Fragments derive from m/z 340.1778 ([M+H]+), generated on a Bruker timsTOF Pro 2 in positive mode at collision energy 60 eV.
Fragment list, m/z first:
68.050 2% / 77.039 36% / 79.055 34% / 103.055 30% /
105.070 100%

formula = C18H21N5O2
smiles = Cc1noc(C)c1CNC(=O)Nc1ccnn1CCc1ccccc1
